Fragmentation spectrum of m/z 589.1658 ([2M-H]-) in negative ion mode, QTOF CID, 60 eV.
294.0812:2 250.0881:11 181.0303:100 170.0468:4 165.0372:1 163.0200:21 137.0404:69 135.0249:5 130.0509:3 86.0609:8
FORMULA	C14H14FNO5
SMILES	O=C(O)C1COCCN1C(=O)C1Cc2cc(F)ccc2O1
NAME	4-(5-fluoro-2,3-dihydro-1-benzofuran-2-carbonyl)morpholine-3-carboxylic acid
